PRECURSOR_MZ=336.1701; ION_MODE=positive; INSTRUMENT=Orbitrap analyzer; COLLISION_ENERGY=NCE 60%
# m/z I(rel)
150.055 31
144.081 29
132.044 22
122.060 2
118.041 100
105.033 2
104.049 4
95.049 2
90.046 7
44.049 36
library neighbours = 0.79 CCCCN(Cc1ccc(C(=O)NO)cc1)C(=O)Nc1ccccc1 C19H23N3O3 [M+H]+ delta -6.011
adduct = [M+H]+
neutral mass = 335.1634
candidate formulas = C12H25N5O4S (+0.3 ppm), C20H21N3O2 (-1.7 ppm), C15H21F4N3O (+2.2 ppm), C13H21N9S (-3.7 ppm), C14H26ClN3O4 (+4.9 ppm); 18 CHNOPSFCl formulas within 5 ppm
formula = C20H21N3O2
groups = amide; tertiary amine; benzene ring; indole
smiles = CN1CCc2c(c3ccccc3n2Cc2ccc(C(=O)NO)cc2)C1
name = Tubastatin A
